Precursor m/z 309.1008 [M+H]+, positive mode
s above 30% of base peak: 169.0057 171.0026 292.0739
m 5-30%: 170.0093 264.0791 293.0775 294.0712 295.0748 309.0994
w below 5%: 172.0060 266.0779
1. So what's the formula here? C15H17ClN2O3
2. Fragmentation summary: 292.0739 C15H15ClNO3+, 264.0791 C14H15ClNO2+, 169.0057 C8H6ClO2+
3. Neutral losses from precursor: H3N (ammonia) to 292.0739, CH3NO (formamide (or NH3 + CO)) to 264.0791
4. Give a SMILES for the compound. Clc1ccc(C(=O)N2C3CCC2(C(N)=O)CC3)c(OC)c1
5. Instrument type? Bruker timsTOF Pro 2
6. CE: 20 eV
7. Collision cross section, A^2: 168.1
